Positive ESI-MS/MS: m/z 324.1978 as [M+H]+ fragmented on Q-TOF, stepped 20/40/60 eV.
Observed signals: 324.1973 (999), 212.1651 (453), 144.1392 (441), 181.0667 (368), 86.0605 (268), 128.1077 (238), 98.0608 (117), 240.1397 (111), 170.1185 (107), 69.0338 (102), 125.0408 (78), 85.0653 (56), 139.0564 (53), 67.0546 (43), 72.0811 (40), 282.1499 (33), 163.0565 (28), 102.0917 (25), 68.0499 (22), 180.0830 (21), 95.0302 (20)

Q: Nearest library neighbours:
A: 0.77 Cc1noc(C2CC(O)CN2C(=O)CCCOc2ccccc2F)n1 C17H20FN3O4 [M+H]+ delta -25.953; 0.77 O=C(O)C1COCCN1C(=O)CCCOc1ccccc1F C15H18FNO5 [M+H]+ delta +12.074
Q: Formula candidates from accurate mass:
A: C11H26FN7OS (+0.5 ppm), C18H26FNO3 (+2.6 ppm), C14H25N7S (+4.0 ppm); 19 CHNOPSFCl formulas within 10 ppm
Q: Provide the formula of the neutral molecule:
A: C18H26FNO3
Q: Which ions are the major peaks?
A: 212.1651 C12H22NO2+; 181.0667 C10H10FO2+; 144.1392 C8H18NO+
Q: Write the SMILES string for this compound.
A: CC(C)N(C(=O)CCCOc1ccccc1F)C1CCOCC1
